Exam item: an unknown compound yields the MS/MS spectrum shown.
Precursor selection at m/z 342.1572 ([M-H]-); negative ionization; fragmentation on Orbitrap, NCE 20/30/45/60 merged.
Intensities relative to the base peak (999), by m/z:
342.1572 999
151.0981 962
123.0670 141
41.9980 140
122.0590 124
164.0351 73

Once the [M-H]- adduct is accounted for, M = 342.1572 + 1.0073 = 343.1645 Da.
Note: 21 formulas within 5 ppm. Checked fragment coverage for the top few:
C17H21N5O3 +0.1 ppm, 100%
C12H24F3N5OS -2.6 ppm, 100%
C12H22ClN9O +2.6 ppm, 95%
C11H22N9O2P +3.1 ppm, 95%
C14H22FN5O4 -3.2 ppm, 100%
Candidate C17H21N5O3 preferred (+0.1 ppm, RDBE 10); candidates such as C14H22FN5O4 achieve the same coverage only with more heteroatom kinds.
Peak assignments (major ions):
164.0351 C8H6NO3-, loss of C9H14N4
151.0981 C7H11N4-, loss of C10H9NO3
123.0670 C5H7N4-, loss of C12H13NO3
122.0590 C5H6N4-, loss of C12H14NO3
41.9980 CNO-, loss of C16H20N4O2; cyanate
Bond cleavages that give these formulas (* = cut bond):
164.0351 *NC(=O)c1ccc2c(c1)OCO2
151.0981 *Nc1cc(NCC)nc(C)n1
123.0670 *Nc1cc(N*)nc(C)n1
122.0590 *Nc1cc(N*)nc(C)n1
Note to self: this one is CCNc1cc(NCCNC(=O)c2ccc3c(c2)OCO3)nc(C)n1, C17H21N5O3.
